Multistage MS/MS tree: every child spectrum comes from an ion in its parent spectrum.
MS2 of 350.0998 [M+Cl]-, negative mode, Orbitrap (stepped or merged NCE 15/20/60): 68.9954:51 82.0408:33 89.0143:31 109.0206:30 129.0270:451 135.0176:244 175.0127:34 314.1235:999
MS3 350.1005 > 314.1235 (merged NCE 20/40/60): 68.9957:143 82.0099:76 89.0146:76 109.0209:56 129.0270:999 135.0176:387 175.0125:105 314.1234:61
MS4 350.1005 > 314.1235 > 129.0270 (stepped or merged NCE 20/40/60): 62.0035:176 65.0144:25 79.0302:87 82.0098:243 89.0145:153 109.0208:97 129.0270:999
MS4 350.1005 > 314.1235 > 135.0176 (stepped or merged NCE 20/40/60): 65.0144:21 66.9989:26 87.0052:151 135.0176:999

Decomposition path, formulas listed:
C13H16ClF3N5O- -(ClH)-> C13H15F3N5O- -(C8H12FN3O)-> C5H3F2N2-
C13H16ClF3N5O- -(ClH)-> C13H15F3N5O- -(C9H13N3O)-> C4H2F3N2-
Molecular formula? C13H16F3N5O. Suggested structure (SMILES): CCCCn1nccc1NC(=O)Cn1ccc(C(F)(F)F)n1.
